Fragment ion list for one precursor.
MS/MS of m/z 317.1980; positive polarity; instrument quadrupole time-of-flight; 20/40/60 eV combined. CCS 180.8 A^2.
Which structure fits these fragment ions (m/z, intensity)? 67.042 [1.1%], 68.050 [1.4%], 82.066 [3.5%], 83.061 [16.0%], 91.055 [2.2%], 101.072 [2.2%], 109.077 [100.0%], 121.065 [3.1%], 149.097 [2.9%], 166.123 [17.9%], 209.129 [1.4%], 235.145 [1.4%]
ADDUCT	[M+H]+
FORMULA	C17H24N4O2
SMILES	Cc1ccc(OCC(C)NC(=O)NC(C)c2cnn(C)c2)cc1
